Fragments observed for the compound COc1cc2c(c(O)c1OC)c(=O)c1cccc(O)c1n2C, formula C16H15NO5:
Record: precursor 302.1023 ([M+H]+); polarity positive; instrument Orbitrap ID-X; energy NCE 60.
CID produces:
large (above 30% of base peak) at m/z 272.0554 [C14H10NO5+] 244.0605 [C13H10NO4+] 226.0500 [C13H8NO3+] 270.0397.
medium (5-30%) at m/z 268.0605 [C15H10NO4+] 240.0655 [C14H10NO3+] 198.0550 269.0681 [C15H11NO4+] 239.0577 [C14H9NO3+] 243.0529 [C13H9NO4+] 212.0707 [C13H10NO2+] 241.0734 [C14H11NO3+] 238.0499 [C14H8NO3+] 254.0446 [C14H8NO4+] 202.0500 214.0501.
